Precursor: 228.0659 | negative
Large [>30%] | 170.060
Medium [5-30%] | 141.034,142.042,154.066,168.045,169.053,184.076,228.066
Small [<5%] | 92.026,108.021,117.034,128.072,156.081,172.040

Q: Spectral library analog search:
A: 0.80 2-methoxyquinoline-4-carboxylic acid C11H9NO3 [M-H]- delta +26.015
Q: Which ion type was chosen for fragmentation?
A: [M-H]-
Q: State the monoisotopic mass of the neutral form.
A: 229.0739
Q: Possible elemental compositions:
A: C7H12N5O2P (+1.4 ppm), C8H11F4NO2 (+2.6 ppm), C13H11NO3 (-3.1 ppm), C6H8FN7O2 (+3.6 ppm); 7 CHNOPSFCl formulas within 5 ppm
Q: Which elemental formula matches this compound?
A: C13H11NO3
Q: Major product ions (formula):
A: 184.076 C12H10NO-, 170.060 C11H8NO-, 169.053 C11H7NO-, 168.045 C11H6NO-, 154.066 C11H8N-
Q: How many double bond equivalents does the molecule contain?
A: 9
Q: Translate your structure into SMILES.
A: COc1ccc(-c2cncc(C(=O)O)c2)cc1
Q: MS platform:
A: Orbitrap ID-X
Q: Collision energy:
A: NCE 20/30/60 merged
